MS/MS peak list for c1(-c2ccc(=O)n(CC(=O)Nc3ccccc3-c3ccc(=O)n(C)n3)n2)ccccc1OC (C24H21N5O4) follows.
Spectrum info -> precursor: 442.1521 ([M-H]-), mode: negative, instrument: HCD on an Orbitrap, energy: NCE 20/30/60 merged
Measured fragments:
Mass: 172.039, 173.047, 187.063, 188.071, 215.082, 240.078, 442.155
int: 100, 12, 46, 7, 55, 5, 13
